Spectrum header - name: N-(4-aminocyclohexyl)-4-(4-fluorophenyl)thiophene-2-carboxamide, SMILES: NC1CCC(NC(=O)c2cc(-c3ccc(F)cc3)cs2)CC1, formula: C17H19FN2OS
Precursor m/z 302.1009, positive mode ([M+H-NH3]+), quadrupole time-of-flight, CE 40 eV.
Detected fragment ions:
222.038 / 12
207.009 / 7
205.012 / 100
179.033 / 31
133.045 / 14
81.070 / 29
79.055 / 11
CCS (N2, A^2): 174.1
